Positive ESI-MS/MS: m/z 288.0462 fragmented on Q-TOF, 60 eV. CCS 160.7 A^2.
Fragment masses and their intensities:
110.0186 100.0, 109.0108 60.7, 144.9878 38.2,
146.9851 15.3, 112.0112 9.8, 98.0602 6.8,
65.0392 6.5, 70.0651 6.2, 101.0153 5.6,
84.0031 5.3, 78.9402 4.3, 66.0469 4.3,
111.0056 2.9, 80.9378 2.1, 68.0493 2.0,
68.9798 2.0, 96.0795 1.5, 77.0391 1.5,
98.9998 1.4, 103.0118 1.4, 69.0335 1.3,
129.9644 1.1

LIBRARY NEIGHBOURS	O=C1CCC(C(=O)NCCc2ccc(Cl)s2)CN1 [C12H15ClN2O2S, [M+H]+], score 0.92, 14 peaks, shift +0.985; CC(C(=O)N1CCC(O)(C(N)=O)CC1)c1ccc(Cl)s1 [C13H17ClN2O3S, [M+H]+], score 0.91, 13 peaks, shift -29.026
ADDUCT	[M+H]+
FORMULA	C12H14ClNO3S
DIAGNOSTIC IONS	70.0651 = pyrrolinium (proline/pyrrolidine immonium)
NAME	1-[2-(5-chlorothiophen-2-yl)propanoyl]pyrrolidine-3-carboxylic acid
SMILES	CC(C(=O)N1CCC(C(=O)O)C1)c1ccc(Cl)s1
